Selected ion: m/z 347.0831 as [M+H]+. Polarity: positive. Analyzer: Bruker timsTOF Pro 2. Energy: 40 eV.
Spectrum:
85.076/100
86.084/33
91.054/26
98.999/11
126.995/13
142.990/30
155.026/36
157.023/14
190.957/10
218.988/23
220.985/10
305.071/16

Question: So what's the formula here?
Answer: C14H19ClN2O4S
Question: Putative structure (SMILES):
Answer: CCOc1cc(S(=O)(=O)N2CCN(C(C)=O)CC2)ccc1Cl
